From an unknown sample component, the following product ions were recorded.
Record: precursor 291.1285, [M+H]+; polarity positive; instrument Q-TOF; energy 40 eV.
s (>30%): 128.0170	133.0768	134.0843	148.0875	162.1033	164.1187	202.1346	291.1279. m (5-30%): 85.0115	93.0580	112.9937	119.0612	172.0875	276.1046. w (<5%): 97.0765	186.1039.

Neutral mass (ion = [M+H]+): 291.1285 - 1.0073 = 290.1212 Da.
29 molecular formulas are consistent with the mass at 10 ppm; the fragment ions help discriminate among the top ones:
C11H19FN4O2S -0.2 ppm, 98%
C6H20ClFN8S +2.8 ppm, 83%
C14H18N4OS +3.8 ppm, 100%
Candidate C14H18N4OS preferred (+3.8 ppm, RDBE 8); candidates such as C11H19FN4O2S achieve the same coverage only with more heteroatom kinds.
Main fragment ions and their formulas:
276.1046 C13H16N4OS+, loss of a methyl radical (CH3)
164.1187 C9H14N3+, loss of C5H5NOS
162.1033 C9H12N3+, loss of C5H7NOS
148.0875 C8H10N3+, loss of C6H9NOS
134.0843 C8H10N2+, loss of C6H9N2OS
133.0768 C8H9N2+, loss of C6H10N2OS
128.0170 C5H6NOS+, loss of C9H13N3
Substructure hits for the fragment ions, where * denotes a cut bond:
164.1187 *N(C)c1cc(C)nc(C2CC2)n1
162.1033 *N(C)c1cc(C)nc(C2CC2)n1
134.0843 *c1cc(C)nc(C2CC2)n1
133.0768 *c1cc(C)nc(C2CC2)n1
The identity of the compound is COc1cc(CN(C)c2cc(C)nc(C3CC3)n2)sn1, formula C14H18N4OS.
